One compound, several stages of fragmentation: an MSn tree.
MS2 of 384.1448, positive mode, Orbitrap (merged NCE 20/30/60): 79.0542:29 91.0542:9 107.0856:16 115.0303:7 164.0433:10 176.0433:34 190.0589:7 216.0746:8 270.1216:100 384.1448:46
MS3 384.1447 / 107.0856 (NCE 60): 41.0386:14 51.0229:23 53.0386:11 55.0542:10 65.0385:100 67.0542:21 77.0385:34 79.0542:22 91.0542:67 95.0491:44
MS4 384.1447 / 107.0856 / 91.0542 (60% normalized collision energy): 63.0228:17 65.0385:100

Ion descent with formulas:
C17H18F4N5O+, minus C9H7F4N5O gives C8H11+, minus CH4 gives C7H7+
Ionized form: [M+H]+
Neutral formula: C17H17F4N5O
Elucidated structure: Fc1cnc(OCC23CCCC2CN(c2ccc(C(F)(F)F)nn2)C3)nc1
